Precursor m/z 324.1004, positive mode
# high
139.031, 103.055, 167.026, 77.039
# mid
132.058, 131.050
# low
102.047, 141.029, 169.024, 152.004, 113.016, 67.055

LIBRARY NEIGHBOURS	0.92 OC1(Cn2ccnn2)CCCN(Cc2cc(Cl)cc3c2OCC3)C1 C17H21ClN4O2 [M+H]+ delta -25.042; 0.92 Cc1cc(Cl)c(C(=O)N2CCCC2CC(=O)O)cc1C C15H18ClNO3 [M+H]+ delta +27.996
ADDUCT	[M+H]+
FORMULA	C16H18ClNO4
FRAGMENTS	167.026 C9H8ClO+; 139.031 C8H8Cl+; 103.055 C8H7+
SMILES	O=C(O)C1CCC(C(=O)NCc2cc(Cl)cc3c2OCC3)C1
INSTRUMENT	Bruker timsTOF Pro 2
COLLISION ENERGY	60 eV
CCS	178.0
